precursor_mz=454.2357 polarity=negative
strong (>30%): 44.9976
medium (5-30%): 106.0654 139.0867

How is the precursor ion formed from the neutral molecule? [M+HCOO]-. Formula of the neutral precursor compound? C24H31N3O3. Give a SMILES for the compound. Cc1ccc(NC(=O)CN2CCC(C(=O)NCCc3ccc(OC)cc3)CC2)cc1. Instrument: Orbitrap ID-X. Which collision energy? 60% (normalized).
